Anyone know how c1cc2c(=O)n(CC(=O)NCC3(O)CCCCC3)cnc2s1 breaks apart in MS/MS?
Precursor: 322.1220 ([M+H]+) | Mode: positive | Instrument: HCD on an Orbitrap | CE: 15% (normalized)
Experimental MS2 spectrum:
- 95.0855 (27);
- 112.1121 (28);
- 193.0067 (999);
- 210.0334 (52);
- 304.1118 (215);
- 322.1219 (67)
